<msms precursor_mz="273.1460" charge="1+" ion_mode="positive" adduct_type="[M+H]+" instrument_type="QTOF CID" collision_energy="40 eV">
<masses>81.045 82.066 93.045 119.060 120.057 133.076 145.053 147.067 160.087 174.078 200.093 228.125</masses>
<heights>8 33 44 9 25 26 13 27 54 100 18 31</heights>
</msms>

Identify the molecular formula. C13H16N6O
What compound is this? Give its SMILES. NC(=O)C1CCN(c2cncc(-n3cccn3)n2)CC1
